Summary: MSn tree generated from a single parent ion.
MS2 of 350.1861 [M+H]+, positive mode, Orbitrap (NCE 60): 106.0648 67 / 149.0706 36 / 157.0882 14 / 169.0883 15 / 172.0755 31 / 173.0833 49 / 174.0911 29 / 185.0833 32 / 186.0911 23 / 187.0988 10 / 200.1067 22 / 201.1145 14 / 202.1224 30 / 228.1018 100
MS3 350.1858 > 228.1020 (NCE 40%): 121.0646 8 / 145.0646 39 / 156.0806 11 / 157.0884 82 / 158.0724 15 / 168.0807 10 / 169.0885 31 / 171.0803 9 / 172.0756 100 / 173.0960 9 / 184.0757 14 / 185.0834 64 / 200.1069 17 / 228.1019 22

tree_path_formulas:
C21H24N3O2+ -(C7H10N2)-> C14H14NO2+
Based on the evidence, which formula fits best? C21H23N3O2
Q: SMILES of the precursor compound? CCn1cc(-c2ccc(OC)cc2)cc1C(=O)NC(C)c1cccnc1
Assigned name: 1-ETHYL-4-(4-METHOXYPHENYL)-N-[1-(PYRIDIN-3-YL)ETHYL]-1H-PYRROLE-2-CARBOXAMIDE
